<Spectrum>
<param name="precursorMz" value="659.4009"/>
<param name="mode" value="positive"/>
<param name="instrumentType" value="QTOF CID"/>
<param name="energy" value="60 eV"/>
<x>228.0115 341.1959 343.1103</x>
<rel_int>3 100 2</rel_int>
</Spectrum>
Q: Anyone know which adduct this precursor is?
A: [2M+Na]+
Q: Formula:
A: C17H26N4O2
Q: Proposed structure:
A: C1(c2nc(C)no2)CCN(C(=O)NCC23CCC(CC2)C3)CC1
Q: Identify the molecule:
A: N-({bicyclo[2.2.1]heptan-1-yl}methyl)-4-(3-methyl-1,2,4-oxadiazol-5-yl)piperidine-1-carboxamide
